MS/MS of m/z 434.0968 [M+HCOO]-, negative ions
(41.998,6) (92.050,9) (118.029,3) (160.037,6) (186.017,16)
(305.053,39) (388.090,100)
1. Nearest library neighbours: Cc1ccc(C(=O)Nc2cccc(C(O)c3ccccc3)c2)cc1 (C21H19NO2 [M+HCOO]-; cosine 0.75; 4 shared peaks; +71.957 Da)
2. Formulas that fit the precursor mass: C17H11N9O3 (+0.3 ppm), C19H14F3N3O3 (-0.3 ppm), C10H16F4N7O3P (-0.6 ppm), C14H23ClF2NO5P (+4.0 ppm); 74 CHNOPSFCl formulas within 5 ppm
3. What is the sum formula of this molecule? C19H14F3N3O3
4. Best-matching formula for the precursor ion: C20H15F3N3O5-
5. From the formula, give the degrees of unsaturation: 13
6. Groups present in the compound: amide, benzene ring, trifluoromethyl
7. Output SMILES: Cc1cc(C(=O)Nc2cccc(C(=O)Nc3cccc(C(F)(F)F)c3)c2)on1
8. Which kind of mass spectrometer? Orbitrap ID-X
9. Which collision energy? stepped or merged NCE 15/20/60
